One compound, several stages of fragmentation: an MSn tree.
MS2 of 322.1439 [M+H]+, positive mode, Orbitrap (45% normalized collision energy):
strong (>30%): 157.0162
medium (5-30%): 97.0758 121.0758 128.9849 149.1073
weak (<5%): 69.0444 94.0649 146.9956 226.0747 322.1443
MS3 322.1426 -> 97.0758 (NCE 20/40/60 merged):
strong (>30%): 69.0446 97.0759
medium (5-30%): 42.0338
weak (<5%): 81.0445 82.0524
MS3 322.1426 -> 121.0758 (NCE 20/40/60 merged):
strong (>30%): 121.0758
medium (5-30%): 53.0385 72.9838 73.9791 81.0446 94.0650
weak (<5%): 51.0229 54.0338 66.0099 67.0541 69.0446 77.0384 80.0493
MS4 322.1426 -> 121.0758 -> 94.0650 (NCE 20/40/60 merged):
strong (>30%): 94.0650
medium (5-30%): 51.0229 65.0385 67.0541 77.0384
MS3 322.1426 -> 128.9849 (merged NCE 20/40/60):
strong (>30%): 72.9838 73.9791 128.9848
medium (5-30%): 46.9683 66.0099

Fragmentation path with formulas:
C15H21ClN5O+ -(C10H12ClN3O)-> C5H9N2+
C15H21ClN5O+ -(C8H12ClN3O)-> C7H9N2+ -(CHN)-> C6H8N+
C15H21ClN5O+ -(C11H19N3)-> C4H2ClN2O+
{"formula": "C15H20ClN5O", "smiles": "CCn1nccc1C1CCCN1C(=O)c1c(Cl)cnn1CC", "name": "5-[1-(4-CHLORO-1-ETHYL-1H-PYRAZOLE-5-CARBONYL)PYRROLIDIN-2-YL]-1-ETHYL-1H-PYRAZOLE"}
